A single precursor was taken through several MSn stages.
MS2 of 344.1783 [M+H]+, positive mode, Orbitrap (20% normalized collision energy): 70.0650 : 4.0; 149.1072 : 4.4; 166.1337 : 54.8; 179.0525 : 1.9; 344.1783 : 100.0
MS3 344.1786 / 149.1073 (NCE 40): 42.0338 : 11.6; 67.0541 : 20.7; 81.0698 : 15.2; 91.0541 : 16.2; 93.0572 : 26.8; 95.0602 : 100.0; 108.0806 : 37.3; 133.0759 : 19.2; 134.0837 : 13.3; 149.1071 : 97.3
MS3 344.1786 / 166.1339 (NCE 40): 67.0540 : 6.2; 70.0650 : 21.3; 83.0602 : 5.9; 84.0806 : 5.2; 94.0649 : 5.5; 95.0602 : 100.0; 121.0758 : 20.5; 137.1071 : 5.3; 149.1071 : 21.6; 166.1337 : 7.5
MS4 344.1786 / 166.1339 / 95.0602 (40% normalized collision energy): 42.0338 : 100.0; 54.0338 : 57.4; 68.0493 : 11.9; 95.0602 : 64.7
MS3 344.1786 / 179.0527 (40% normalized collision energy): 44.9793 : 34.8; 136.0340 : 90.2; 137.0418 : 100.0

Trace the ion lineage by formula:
C19H26N3OS+, minus C10H13NOS gives C9H13N2+
C19H26N3OS+, minus C10H10OS gives C9H16N3+, minus C4H9N gives C5H7N2+
C19H26N3OS+, minus C9H15N3 gives C10H11OS+
Composition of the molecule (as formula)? C19H25N3OS. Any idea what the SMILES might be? CSc1ccc(CCC(=O)N2CCCC(c3cnn(C)c3)C2)cc1.
